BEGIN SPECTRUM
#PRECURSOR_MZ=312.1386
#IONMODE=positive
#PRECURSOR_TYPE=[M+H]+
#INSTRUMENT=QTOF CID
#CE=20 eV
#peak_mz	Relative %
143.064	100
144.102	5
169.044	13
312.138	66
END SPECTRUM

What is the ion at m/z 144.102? C7H14NO2+. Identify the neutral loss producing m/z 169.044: C7H13NO2. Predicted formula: C14H21N3O3S. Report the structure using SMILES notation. CCc1nc(NC(=O)NC2CCC(C(=O)O)CC2)sc1C.
